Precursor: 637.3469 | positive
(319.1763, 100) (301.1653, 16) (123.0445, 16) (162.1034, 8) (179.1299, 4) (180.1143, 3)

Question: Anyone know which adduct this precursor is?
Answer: [2M+H]+
Question: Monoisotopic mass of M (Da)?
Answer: 318.1692
Question: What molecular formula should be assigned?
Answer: C16H22N4O3
Question: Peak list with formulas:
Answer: 319.1763 C16H23N4O3+; 301.1653 C16H21N4O2+; 123.0445 C7H7O2+
Question: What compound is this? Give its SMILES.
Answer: CCc1occc1C(=O)NCC1CC(c2nncn2C)CC1O
Question: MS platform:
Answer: Bruker timsTOF Pro 2
Question: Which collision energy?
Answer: 20/40/60 eV combined
Question: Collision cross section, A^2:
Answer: 244.1
